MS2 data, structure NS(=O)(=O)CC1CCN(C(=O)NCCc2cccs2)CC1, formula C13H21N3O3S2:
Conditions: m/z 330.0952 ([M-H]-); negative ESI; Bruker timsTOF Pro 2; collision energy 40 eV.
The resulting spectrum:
**intermediate (5–30 %)** 78.973
**dominant (> 30 %)** 79.981 177.070
Ion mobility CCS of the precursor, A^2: 177.0
